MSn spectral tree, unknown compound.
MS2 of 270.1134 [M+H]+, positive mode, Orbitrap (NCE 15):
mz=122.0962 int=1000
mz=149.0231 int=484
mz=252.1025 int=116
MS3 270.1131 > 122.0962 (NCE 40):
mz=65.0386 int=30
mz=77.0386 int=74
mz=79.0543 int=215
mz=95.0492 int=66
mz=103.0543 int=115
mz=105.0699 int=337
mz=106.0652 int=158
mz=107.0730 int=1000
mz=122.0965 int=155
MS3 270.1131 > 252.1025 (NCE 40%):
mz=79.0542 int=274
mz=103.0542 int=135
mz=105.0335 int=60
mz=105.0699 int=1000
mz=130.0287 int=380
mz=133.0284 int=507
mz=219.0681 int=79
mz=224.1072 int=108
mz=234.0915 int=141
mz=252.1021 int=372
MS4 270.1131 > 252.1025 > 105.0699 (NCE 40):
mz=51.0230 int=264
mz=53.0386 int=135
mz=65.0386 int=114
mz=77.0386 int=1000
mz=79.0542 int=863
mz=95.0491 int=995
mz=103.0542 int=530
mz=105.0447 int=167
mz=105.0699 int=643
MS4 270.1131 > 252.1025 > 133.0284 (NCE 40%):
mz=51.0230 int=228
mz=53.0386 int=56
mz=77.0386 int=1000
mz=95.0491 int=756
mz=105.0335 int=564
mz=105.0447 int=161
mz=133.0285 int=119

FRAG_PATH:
C16H16NO3+ -(C8H4O3)-> C8H12N+
C16H16NO3+ -(H2O)-> C16H14NO2+ -(C8H5NO2)-> C8H9+
C16H16NO3+ -(H2O)-> C16H14NO2+ -(C8H9N)-> C8H5O2+
Give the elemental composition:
C16H15NO3
Compound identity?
Ftaxilide
Tentative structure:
Cc1cccc(C)c1NC(=O)c1ccccc1C(=O)O
